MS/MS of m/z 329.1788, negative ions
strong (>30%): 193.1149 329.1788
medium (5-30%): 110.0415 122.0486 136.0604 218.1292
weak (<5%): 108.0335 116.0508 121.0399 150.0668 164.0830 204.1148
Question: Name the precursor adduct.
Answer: [M-H]-
Question: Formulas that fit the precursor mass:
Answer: C18H23FN4O (+1.5 ppm), C15H29F3O2S (+6.2 ppm), C15H27FN4OS (-8.7 ppm), C8H27ClN10S (+9.5 ppm), C18H28F2OS (+9.6 ppm); 30 CHNOPSFCl formulas within 10 ppm
Question: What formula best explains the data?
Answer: C18H23FN4O
Question: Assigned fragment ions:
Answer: 218.1292 C12H16N3O-, 193.1149 C11H14FN2-, 164.0830 C8H10N3O-, 122.0486 C6H6N2O-, 110.0415 C6H5FN-
Question: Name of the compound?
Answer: N-(2-fluorophenyl)-1-[5-(propan-2-yl)-1H-pyrazole-4-carbonyl]piperidin-4-amine
Question: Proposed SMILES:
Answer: CC(C)c1[nH]ncc1C(=O)N1CCC(Nc2ccccc2F)CC1
Question: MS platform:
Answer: Bruker timsTOF Pro 2
Question: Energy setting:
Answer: 40 eV
Question: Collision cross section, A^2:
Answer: 190.3
